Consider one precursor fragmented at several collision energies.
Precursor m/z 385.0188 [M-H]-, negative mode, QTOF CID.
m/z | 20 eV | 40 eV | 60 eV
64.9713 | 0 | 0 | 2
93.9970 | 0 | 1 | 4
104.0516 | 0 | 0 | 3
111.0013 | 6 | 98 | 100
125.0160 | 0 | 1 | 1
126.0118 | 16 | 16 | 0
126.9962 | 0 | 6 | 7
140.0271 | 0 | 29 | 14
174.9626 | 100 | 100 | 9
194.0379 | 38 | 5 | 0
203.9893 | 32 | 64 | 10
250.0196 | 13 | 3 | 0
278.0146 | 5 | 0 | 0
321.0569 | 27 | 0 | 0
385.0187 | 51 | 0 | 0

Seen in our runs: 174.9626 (C6H4ClO2S-) tops the low-energy scan, 111.0013 (C6H4Cl-) tops the high-energy scan.
FRAGMENTS	203.9893 C7H7ClNO2S-, 194.0379 C10H9ClNO-, 174.9626 C6H4ClO2S-, 140.0271 C7H7ClN-, 111.0013 C6H4Cl-
FORMULA	C16H16Cl2N2O3S
SMILES	N(C)(CC(=O)NCc1ccc(Cl)cc1)S(=O)(=O)c1ccc(Cl)cc1
